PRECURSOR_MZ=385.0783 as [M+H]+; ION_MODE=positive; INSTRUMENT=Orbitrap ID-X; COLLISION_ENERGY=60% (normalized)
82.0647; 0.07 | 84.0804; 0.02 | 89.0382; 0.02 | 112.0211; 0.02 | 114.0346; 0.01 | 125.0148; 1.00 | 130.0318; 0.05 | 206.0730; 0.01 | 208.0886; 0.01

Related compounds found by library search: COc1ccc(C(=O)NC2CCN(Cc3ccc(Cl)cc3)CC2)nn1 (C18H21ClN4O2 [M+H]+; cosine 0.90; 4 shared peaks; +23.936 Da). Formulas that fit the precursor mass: C17H18ClFN2O3S (-0.1 ppm), C18H22ClO3PS (-1.4 ppm), C11H21F4N2O2PS2 (-2.1 ppm); 99 CHNOPSFCl formulas within 5 ppm. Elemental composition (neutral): C17H18ClFN2O3S. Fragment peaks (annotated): 130.0318 C5H8NOS+; 82.0647 C5H8N+. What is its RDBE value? 9. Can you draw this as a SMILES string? N1(S(=O)(=O)Cc2cccc(Cl)c2)CCC(COc2ccc(F)cn2)C1. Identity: 2-({1-[(3-chlorophenyl)methanesulfonyl]pyrrolidin-3-yl}methoxy)-5-fluoropyridine.
